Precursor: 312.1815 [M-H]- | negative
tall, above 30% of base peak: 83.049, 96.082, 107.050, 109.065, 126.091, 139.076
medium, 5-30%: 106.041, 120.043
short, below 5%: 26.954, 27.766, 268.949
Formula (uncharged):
C16H27NO5
Molecular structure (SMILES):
COCC1(C(=O)O)CCN(C(=O)CCC2CCCCO2)CC1
MS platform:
Bruker timsTOF Pro 2
CE:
60 eV
Collision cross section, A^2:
195.3
